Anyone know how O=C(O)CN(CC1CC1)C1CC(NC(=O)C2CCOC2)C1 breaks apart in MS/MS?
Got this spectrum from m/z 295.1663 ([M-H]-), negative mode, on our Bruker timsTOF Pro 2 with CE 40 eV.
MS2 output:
84.0458 = 0.48 C4H6NO-
114.0562 = 1.00 C5H8NO2-
128.0718 = 0.72 C6H10NO2-
140.0706 = 0.09 C7H10NO2-
154.0879 = 0.09 C8H12NO2-
